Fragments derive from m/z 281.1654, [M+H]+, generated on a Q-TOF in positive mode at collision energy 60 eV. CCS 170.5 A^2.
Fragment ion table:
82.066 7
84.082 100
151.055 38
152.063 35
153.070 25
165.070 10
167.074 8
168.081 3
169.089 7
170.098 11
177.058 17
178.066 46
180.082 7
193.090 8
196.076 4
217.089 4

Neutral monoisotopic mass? 280.1576. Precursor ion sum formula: C18H21N2O+. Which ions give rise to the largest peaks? 178.066 C13H8N+, 177.058 C13H7N+, 170.098 C12H12N+, 167.074 C12H9N+, 153.070 C12H9+, 152.063 C12H8+, 151.055 C12H7+, 84.082 C5H10N+. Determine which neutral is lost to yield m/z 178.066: C5H13NO. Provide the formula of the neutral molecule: C18H20N2O. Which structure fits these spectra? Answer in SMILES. O=C(Nc1ccccc1-c1ccccc1)C1CCCNC1. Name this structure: N-{[1,1'-biphenyl]-2-yl}piperidine-3-carboxamide.
